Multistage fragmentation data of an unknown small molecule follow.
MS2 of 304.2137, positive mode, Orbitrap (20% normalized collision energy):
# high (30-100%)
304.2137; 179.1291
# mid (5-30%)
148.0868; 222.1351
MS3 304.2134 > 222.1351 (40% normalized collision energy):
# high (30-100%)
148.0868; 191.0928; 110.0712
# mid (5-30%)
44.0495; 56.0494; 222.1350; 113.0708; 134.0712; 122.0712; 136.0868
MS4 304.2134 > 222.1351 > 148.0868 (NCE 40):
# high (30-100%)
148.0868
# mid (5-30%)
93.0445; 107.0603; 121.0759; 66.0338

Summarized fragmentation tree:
C16H26N5O+ -(C6H10)-> C10H16N5O+ -(C2H6N2O)-> C8H10N3+
Adduct: [M+H]+
Formula: C16H25N5O
Name: 1-cyclohexyl-3-methyl-3-[1-(6-methylpyridazin-3-yl)azetidin-3-yl]urea
Smiles: Cc1ccc(N2CC(N(C)C(=O)NC3CCCCC3)C2)nn1
